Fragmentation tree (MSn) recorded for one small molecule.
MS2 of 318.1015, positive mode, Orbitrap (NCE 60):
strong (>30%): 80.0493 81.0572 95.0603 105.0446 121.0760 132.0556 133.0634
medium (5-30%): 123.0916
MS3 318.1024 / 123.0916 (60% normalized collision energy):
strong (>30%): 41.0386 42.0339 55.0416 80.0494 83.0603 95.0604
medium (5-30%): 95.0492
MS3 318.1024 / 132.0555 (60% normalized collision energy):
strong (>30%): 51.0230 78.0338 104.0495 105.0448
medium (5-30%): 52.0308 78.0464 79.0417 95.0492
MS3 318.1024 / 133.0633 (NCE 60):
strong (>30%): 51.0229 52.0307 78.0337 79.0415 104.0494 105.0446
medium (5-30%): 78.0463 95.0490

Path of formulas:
C14H16N5O2S+, minus C7H5N3O2S gives C7H11N2+
C14H16N5O2S+, minus C7H10N2O2S gives C7H6N3+
C14H16N5O2S+, minus C7H9N2O2S gives C7H7N3+
ADDUCT	[M+H]+
FORMULA	C14H15N5O2S
SMILES	Cn1nc(C2CC2)cc1S(=O)(=O)Nc1cccc2[nH]ncc12
